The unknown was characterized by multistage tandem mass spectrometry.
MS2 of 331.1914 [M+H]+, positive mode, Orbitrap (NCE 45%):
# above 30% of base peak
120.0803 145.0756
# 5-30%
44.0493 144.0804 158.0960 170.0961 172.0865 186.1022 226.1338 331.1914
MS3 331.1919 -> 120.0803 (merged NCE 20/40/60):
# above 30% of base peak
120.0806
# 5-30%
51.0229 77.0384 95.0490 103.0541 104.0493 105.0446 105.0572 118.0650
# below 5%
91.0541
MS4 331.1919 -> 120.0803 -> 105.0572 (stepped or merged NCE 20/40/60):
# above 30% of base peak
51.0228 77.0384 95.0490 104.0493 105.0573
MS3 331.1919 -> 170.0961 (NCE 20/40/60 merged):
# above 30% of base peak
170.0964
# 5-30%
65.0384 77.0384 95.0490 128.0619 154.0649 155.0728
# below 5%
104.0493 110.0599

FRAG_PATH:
C21H23N4+ -(C13H13N3)-> C8H10N+ -(CH3)-> C7H7N+
C21H23N4+ -(C9H11N3)-> C12H12N+
- Proposed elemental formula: C21H22N4
- Structure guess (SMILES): Cc1nc2ccccc2nc1N1CC2CN(c3ccccc3)CC2C1
